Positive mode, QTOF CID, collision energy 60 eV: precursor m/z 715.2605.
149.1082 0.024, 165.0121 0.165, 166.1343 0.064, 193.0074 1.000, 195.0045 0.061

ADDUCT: [2M+H]+
FORMULA: C17H19N5O2S
FRAGMENTS: 166.1343 C9H16N3+; 165.0121 C7H5N2OS+
SMILES: Cc1n[nH]c(C)c1C1CCCN1C(=O)Cn1cnc2sccc2c1=O
